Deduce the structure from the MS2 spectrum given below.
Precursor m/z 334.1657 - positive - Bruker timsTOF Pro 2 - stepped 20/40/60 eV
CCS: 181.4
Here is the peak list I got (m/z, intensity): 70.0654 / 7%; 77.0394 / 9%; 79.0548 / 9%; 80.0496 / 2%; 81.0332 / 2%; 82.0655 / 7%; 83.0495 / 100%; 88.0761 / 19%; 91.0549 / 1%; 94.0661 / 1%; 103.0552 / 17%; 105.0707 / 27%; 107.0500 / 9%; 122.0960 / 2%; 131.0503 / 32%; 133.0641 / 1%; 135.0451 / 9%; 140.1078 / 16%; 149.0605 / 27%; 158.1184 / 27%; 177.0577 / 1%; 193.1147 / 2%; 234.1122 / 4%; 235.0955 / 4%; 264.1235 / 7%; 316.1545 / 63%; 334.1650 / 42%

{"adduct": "[M+H]+", "formula": "C18H23NO5", "smiles": "CC1CN(C(=O)CCc2ccc(C(=O)O)cc2)CC2(CCOC2)O1"}
